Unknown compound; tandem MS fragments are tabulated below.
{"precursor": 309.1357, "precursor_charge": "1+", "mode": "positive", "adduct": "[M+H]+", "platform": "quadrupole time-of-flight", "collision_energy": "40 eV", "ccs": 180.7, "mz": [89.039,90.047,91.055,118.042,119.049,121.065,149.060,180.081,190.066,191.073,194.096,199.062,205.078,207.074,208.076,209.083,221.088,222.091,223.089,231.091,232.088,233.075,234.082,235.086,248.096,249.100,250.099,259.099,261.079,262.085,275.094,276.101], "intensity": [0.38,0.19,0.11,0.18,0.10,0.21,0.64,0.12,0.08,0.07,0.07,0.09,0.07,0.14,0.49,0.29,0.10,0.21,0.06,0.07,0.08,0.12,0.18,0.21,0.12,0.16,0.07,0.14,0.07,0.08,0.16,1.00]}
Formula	C17H16N4O2
Smiles	COCc1cccc(C(=O)Nc2cccc(-c3nnc[nH]3)c2)c1
